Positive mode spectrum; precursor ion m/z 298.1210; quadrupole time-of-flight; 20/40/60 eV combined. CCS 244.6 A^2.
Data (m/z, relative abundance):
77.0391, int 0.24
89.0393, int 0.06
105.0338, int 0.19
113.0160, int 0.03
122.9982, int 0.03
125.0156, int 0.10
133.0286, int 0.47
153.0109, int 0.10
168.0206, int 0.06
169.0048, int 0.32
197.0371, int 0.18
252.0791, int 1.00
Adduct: [M+H]+
Neutral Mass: 297.1132
Precursor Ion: C15H21ClNO3+
Fragments: 252.0791 C13H15ClNO2+, 169.0048 C8H6ClO2+, 133.0286 C8H5O2+
Neutral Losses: C2H6O (ethanol) to 252.0791
Diagnostic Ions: 125.0156 = chlorobenzyl, 105.0338 = benzoyl, 77.0391 = phenyl
Formula: C15H20ClNO3
Rdbe: 6
Groups: ester, amide, benzene ring, aryl chloride
Smiles: O=C(OCC)c1cc(CNC(=O)C(C)(C)C)ccc1Cl
